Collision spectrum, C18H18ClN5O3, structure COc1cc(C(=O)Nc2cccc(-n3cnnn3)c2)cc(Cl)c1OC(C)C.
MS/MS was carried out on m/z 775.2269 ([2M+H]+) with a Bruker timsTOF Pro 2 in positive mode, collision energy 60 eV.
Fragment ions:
134.071	239
160.051	184
185.001	999	C8H6ClO3+
